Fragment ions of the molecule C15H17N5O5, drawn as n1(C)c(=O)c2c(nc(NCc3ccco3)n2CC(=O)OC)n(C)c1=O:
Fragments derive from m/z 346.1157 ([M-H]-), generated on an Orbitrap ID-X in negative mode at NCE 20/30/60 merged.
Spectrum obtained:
314.0893 100% / 233.0550 34% / 218.0676 21% / 204.0516 13% / 234.0627 9% / 346.1147 6% / 232.0465 4% / 206.0673 4%
